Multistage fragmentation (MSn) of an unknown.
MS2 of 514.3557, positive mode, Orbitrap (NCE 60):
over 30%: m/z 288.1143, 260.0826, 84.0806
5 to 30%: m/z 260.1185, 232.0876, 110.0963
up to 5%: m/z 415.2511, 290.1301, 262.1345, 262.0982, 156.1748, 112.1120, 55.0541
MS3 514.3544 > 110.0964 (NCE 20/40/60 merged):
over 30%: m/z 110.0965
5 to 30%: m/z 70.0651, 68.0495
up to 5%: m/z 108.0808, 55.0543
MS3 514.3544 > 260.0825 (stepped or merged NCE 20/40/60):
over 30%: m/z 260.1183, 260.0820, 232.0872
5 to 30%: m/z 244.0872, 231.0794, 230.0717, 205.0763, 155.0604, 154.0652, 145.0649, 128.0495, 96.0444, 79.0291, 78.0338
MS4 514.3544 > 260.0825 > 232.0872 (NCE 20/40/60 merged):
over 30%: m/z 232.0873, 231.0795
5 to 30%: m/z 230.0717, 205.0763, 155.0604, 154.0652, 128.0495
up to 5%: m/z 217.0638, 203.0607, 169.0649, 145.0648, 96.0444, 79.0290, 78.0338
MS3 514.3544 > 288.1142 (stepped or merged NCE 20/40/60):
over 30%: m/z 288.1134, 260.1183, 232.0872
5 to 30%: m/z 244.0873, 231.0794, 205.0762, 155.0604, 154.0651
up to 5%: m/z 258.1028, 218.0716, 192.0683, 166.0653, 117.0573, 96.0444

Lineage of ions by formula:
C32H44N5O+ -(C25H32N4O)-> C7H12N+
C32H44N5O+ -(C16H34N2)-> C16H10N3O+ -(CO)-> C15H10N3+
C32H44N5O+ -(C14H30N2)-> C18H14N3O+
Ionized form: [M+H]+
What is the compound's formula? C32H43N5O
Structure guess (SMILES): n12cc(C(=O)N(CCC(C)C)CCC(C)C)ccc1nc(-c1ccc(C#N)cc1)c2CCCN1CCCC1
